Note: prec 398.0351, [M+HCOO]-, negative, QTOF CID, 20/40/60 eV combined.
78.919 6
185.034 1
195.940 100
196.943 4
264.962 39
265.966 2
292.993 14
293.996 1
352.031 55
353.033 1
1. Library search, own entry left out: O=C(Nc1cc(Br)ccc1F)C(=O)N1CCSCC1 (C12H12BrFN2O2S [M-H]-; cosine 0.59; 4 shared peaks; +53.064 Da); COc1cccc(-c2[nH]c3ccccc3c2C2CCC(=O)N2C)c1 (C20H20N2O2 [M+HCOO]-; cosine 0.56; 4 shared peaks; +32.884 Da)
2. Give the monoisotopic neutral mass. 353.0375
3. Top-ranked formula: C14H16BrN3O3
4. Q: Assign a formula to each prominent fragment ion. 352.031 C14H15BrN3O3-; 292.993 C12H10BrN2O2-; 264.962 C10H6BrN2O2-; 195.940 C7H3BrNO-; 78.919 Br-
5. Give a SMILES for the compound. NC(=O)CC1(O)CCCN(c2noc3ccc(Br)cc23)C1
